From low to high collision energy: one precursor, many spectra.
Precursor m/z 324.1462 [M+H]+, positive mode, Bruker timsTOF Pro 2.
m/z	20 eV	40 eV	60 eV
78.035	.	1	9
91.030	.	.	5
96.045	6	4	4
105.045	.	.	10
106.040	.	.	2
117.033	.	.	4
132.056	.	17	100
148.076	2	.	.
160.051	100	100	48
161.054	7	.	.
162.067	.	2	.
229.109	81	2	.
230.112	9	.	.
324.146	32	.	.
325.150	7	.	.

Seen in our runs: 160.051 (C8H6N3O+) tops the low-energy scan, 132.056 (C7H6N3+) tops the high-energy scan.
1. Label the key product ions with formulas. 229.109 C12H13N4O+; 160.051 C8H6N3O+; 132.056 C7H6N3+
2. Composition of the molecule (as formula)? C17H17N5O2
3. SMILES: Cn1ncc2cc(C(=O)N3CCC(Oc4ccccn4)C3)cnc21
